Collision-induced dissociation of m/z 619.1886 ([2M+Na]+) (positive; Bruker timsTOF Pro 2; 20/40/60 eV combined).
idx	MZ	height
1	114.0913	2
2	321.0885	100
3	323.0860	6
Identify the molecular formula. C13H18N2O4S
Molecular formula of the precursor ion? C26H36N4NaO8S2+
Molecular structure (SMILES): COc1ccc(S(=O)(=O)NC2(CC(N)=O)CCC2)cc1
What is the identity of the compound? 2-[1-(4-methoxybenzenesulfonamido)cyclobutyl]acetamide
